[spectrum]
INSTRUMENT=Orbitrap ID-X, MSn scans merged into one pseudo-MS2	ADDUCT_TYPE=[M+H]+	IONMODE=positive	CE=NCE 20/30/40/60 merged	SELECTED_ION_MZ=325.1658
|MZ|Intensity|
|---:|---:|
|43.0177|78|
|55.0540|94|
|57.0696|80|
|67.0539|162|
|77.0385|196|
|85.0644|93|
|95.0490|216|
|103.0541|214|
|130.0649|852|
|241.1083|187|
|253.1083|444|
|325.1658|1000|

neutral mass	324.1586
fragments	253.1083 C14H13N4O+, 130.0649 C9H8N+, 77.0385 C6H5+
formula	C18H20N4O2
groups	amide; benzene ring; indole; pyrazole
smiles	C1COCCC1n1cc(NC(=O)Cn2ccc3ccccc32)cn1
